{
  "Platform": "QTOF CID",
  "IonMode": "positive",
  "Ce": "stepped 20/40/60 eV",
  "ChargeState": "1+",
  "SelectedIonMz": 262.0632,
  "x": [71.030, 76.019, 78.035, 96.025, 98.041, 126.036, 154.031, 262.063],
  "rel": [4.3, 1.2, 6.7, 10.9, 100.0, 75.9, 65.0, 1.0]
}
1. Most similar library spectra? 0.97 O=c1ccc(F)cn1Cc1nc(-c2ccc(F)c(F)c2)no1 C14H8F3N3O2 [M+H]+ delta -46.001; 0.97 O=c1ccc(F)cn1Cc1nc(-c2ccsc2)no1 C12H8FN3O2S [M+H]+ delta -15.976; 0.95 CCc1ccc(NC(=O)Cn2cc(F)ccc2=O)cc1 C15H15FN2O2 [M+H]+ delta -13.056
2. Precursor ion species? [M+H]+
3. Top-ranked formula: C12H8FN3O3
4. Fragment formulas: 126.036 C6H5FNO+; 98.041 C5H5FN+; 96.025 C5H3FN+
5. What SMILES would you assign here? O=c1ccc(F)cn1Cc1nc(-c2ccoc2)no1
